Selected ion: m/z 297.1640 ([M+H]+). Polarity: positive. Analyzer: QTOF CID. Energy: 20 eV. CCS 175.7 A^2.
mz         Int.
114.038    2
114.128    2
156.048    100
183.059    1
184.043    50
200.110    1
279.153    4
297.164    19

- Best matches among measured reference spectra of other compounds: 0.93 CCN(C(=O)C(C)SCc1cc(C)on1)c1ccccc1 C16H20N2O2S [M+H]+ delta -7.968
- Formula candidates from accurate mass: C15H24N2O2S (+3.0 ppm), C13H26FO4P (+4.9 ppm), C11H24N2O7 (-5.5 ppm), C10H22F2N6S (-9.3 ppm); 22 CHNOPSFCl formulas within 10 ppm
- Proposed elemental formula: C15H24N2O2S
- Determine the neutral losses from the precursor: H2O (water) to 279.153
- Structure, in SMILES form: C1CCC(CNC(=O)C(C)SCc2cc(C)on2)CC1
- Chemical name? N-(cyclohexylmethyl)-2-{[(5-methyl-1,2-oxazol-3-yl)methyl]sulfanyl}propanamide
